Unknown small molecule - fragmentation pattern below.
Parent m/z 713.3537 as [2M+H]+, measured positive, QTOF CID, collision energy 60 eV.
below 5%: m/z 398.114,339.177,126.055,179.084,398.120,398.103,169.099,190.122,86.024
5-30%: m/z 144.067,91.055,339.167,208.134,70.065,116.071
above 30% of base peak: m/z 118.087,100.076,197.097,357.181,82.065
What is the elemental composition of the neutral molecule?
C20H24N2O4
Putative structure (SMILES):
O=C(NCc1cccc(OCc2ccccc2)c1)N1CCC(O)(CO)C1
Which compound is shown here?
N-{[3-(benzyloxy)phenyl]methyl}-3-hydroxy-3-(hydroxymethyl)pyrrolidine-1-carboxamide
